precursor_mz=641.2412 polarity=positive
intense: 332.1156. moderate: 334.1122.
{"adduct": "[2M+Na]+", "neutral_mass": "309.1259", "formula": "C13H19N5O2S", "instrument": "Bruker timsTOF Pro 2", "collision_energy": "stepped 20/40/60 eV", "ccs": "250.5"}
